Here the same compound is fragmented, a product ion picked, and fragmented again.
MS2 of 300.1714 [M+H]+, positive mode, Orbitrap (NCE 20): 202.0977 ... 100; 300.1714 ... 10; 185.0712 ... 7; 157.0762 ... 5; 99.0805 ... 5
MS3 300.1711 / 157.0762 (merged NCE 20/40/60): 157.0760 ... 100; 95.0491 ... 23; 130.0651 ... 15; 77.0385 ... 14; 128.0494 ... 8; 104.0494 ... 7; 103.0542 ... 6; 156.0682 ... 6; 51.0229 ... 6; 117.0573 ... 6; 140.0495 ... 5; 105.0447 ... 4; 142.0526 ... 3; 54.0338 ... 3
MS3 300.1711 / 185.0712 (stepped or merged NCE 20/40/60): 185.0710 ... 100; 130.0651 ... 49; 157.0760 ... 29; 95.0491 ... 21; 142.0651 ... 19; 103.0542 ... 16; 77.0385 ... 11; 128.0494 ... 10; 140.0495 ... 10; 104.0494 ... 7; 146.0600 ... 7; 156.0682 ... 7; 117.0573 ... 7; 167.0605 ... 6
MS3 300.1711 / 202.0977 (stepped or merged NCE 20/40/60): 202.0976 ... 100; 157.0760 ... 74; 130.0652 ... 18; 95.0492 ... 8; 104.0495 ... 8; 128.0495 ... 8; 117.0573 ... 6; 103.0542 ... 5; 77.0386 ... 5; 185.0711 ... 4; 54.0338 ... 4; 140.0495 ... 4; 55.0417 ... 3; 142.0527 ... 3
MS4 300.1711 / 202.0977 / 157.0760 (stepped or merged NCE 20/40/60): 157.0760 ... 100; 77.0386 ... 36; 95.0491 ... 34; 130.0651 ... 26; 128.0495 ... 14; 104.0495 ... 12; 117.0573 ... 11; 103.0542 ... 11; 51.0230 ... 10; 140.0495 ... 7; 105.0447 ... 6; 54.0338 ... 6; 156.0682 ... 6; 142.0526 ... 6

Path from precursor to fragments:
C17H22N3O2+, minus C7H13NO2 gives C10H9N2+
C17H22N3O2+, minus C6H13NO gives C11H9N2O+
C17H22N3O2+, minus C6H10O gives C11H12N3O+, minus CH3NO gives C10H9N2+
formula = C17H21N3O2
smiles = CC1(NC(=O)Cc2cnn(-c3ccccc3)c2)CCOCC1
